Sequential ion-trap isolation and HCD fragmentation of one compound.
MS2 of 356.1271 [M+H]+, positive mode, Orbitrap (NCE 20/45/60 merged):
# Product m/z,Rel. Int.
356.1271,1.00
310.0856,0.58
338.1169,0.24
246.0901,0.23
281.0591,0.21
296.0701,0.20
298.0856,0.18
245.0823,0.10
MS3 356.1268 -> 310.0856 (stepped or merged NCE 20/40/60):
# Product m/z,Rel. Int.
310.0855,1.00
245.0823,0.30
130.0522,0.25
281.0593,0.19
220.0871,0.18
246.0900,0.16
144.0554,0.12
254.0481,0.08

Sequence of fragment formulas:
C18H19ClN5O+ -(C2H6O)-> C16H13ClN5+
1. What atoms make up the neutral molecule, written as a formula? C18H18ClN5O
2. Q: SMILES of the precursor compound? OCCCNc1cc(-c2ccnc(Nc3cccc(Cl)c3)n2)ccn1
